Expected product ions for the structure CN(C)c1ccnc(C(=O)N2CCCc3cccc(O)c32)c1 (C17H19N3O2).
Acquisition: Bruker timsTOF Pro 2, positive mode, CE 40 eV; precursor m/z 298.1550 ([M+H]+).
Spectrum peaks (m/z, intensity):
**Intense [> 30 %]** 121.0768 280.1452
**Moderate [5–30 %]** 94.0656 106.0530 252.1139 264.1137 265.1212
**Faint [≤ 5 %]** 93.0578 132.0815 139.0875
